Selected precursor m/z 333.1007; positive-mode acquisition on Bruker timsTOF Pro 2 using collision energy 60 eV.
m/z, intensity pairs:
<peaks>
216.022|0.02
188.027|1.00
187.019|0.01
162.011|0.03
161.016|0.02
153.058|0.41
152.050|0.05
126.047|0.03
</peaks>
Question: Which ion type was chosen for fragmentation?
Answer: [M+H]+
Question: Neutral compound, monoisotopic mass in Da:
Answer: 332.0928
Question: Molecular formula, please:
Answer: C17H17ClN2O3
Question: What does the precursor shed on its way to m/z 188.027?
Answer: C6H11NO3
Question: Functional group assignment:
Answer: amide; alcohol; benzene ring; pyridine; pyrrolidine; aryl chloride
Question: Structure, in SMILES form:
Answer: O=C(c1cc(-c2ccccn2)ccc1Cl)N1CC(O)CC1CO
